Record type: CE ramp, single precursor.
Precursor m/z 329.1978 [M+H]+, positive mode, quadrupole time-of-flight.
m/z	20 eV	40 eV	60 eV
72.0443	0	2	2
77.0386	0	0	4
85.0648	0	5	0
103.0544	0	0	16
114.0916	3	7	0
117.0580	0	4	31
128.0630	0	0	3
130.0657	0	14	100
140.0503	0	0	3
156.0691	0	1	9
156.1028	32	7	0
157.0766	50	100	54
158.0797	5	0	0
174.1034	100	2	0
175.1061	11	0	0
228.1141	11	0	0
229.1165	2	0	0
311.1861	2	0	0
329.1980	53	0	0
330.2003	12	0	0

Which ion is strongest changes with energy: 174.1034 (C10H12N3+) at the low end, 130.0657 (C9H8N+) at the high end.
FRAGMENTS	228.1141 C13H14N3O+; 174.1034 C10H12N3+; 157.0766 C10H9N2+; 156.1028 C8H14NO2+; 130.0657 C9H8N+; 117.0580 C8H7N+
FORMULA	C18H24N4O2
SMILES	CC(C)(C)C(=O)NCCC(=O)NCc1ccccc1-n1cccn1
